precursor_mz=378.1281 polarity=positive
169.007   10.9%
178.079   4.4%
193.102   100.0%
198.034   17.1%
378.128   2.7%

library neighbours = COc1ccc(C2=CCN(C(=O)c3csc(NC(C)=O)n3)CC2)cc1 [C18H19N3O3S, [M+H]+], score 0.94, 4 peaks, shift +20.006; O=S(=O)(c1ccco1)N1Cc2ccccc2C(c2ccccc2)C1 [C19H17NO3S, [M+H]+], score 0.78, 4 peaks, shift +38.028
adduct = [M+H]+
neutral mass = 377.1198
formula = C21H19N3O2S
fragments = 193.102 C15H13+, 178.079 C14H10+, 169.007 C6H5N2O2S+
groups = amide; benzene ring; thiazole
smiles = CC(=O)Nc1nc(C(=O)N2CC=C(c3cccc4ccccc34)CC2)cs1
instrument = Bruker timsTOF Pro 2
collision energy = 20 eV
ccs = 194.6
